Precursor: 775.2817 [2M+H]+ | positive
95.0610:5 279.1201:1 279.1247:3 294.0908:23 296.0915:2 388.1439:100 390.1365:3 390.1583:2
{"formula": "C18H21N5O3S", "fragments": "388.1439 C18H22N5O3S+, 294.0908 C13H16N3O3S+, 95.0610 C5H7N2+", "name": "3-[5-(dimethylsulfamoyl)-1-methyl-1H-1,3-benzodiazol-2-yl]-N-(pyridin-3-yl)propanamide", "smiles": "CN(C)S(=O)(=O)c1ccc2c(c1)nc(CCC(=O)Nc1cccnc1)n2C", "instrument": "Bruker timsTOF Pro 2", "collision_energy": "20/40/60 eV combined", "ccs": "251.1"}
